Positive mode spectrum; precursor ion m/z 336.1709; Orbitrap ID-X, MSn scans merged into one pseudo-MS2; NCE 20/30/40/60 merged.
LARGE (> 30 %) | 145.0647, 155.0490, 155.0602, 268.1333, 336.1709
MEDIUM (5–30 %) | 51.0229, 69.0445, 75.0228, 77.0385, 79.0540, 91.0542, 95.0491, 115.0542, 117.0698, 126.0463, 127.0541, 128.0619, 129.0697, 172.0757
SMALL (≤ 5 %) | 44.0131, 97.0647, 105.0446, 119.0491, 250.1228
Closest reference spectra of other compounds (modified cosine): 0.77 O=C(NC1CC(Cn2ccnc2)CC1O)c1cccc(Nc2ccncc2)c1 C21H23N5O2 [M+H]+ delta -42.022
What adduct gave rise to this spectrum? [M+H]+
What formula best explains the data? C20H21N3O2
Which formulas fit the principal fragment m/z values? 268.1333 C17H18NO2+; 155.0490 C11H7O+; 127.0541 C10H7+
Write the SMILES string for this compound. O=C(NC1CC(Cn2ccnc2)CC1O)c1ccc2ccccc2c1
